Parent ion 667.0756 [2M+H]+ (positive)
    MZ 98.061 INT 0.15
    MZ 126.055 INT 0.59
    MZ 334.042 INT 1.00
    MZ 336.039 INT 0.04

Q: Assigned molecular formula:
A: C15H12ClN3O2S
Q: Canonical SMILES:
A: O=C1CC(c2nc(-c3sc4ccccc4c3Cl)no2)CCN1
Q: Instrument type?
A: Bruker timsTOF Pro 2
Q: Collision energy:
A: 20/40/60 eV combined
Q: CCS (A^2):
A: 229.3
